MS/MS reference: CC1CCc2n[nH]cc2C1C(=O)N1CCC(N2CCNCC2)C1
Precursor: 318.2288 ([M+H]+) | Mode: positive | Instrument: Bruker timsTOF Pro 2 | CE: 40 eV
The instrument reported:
70.0646	3% C4H8N+
87.0916	3% C4H11N2+
96.0450	40% C5H6NO+
108.0806	5% C7H10N+
110.0981	3% C7H12N+
111.0909	2% C6H11N2+
126.0917	17% C7H12NO+
128.1181	8% C6H14N3+
135.0920	100% C8H11N2+
154.0854	3%
156.1500	16% C8H18N3+
172.0962	7%
180.1033	4%
198.1144	21%
232.1484	2%
Ion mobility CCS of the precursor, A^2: 173.8
